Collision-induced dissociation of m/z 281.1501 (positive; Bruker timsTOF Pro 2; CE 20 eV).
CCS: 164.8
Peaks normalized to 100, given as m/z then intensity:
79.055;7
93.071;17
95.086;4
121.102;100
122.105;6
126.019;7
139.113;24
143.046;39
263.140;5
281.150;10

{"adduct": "[M+H]+", "neutral_mass": "280.1423", "precursor_ion": "C14H21N2O4+", "fragments": "263.140 C14H19N2O3+, 143.046 C5H7N2O3+, 139.113 C9H15O+, 126.019 C5H4NO3+, 121.102 C9H13+, 95.086 C7H11+, 93.071 C7H9+, 79.055 C6H7+", "neutral_losses": "H2O (water) to 263.140", "formula": "C14H20N2O4", "rdbe": "6", "groups": "amide, alcohol", "smiles": "O=C(NC1CCOC12CCCCC2)c1cc(CO)on1", "name": "5-(hydroxymethyl)-N-{1-oxaspiro[4.5]decan-4-yl}-1,2-oxazole-3-carboxamide"}
